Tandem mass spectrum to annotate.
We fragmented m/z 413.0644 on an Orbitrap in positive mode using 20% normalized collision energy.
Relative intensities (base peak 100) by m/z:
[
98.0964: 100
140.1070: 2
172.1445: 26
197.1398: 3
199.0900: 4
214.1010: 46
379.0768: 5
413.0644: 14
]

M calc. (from [M+H]+): 413.0644 - 1.0073 = 412.0571 Da
Allowing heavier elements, C16H21BrN4O2S fits at +0.6 ppm (RDBE 8).
Here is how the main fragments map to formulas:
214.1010 C9H16N3OS+, loss of C7H6BrNO
199.0900 C9H15N2OS+, loss of C7H7BrN2O
172.1445 C8H18N3O+, loss of C8H4BrNOS
98.0964 C6H12N+, loss of C10H10BrN3O2S
Fragment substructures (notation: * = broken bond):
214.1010 *C(=S)NNC(=O)CCN1CCCCC1
172.1445 *NNC(=O)CCN1CCCCC1
98.0964 *CN1CCCCC1
The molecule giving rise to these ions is O=C(CCN1CCCCC1)NNC(=S)NC(=O)c1ccc(Br)cc1 (C16H21BrN4O2S).
